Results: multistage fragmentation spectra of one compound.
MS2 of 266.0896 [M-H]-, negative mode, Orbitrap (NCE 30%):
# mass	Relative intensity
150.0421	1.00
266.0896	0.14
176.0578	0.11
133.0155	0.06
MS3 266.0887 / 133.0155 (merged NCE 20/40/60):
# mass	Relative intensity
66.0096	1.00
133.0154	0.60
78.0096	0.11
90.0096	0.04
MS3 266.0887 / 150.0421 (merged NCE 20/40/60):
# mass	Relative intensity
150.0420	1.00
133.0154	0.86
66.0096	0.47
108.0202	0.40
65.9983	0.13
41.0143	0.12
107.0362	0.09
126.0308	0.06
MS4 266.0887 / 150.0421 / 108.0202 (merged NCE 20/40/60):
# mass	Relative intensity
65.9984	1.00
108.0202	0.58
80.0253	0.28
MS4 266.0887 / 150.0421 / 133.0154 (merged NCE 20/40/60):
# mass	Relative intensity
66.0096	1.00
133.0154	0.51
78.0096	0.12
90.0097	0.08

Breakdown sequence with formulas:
C10H12N5O4-, minus C5H11NO3 gives C5HN4O-
C10H12N5O4-, minus C5H8O3 gives C5H4N5O-, minus CH2N2 gives C4H2N3O-
C10H12N5O4-, minus C5H8O3 gives C5H4N5O-, minus H3N gives C5HN4O-
formula: C10H13N5O4
class: Purine 2-deoxyribonucleosides
name: Deoxyguanosine
smiles: n1(C2CC(O)C(CO)O2)cnc2c(=O)nc(N)[nH]c21
reported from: Homo sapiens, Ctenodiscus crispatus
